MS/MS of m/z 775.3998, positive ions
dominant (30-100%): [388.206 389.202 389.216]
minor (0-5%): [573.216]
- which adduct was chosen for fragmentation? [2M+H]+
- Molecular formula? C21H26FN3O3
- Instrument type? Bruker timsTOF Pro 2
- CE: 20 eV
- CCS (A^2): 281.2
